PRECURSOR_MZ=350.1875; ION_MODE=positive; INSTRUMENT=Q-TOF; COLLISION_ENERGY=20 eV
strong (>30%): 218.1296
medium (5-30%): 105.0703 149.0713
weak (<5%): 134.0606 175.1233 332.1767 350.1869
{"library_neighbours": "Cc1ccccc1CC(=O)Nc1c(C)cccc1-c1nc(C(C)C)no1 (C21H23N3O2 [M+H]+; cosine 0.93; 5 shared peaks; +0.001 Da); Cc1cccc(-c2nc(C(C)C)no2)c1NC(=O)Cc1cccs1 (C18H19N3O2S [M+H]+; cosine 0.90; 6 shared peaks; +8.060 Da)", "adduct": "[M+H]+", "candidate_formulas": "C19H28NO3P (-1.3 ppm), C21H23N3O2 (+3.4 ppm), C13H28ClN7S (-3.8 ppm); 37 CHNOPSFCl formulas within 10 ppm", "formula": "C21H23N3O2", "smiles": "Cc1ccc(CC(=O)Nc2c(C)cccc2-c2nc(C(C)C)no2)cc1", "name": "N-{2-methyl-6-[3-(propan-2-yl)-1,2,4-oxadiazol-5-yl]phenyl}-2-(4-methylphenyl)acetamide"}
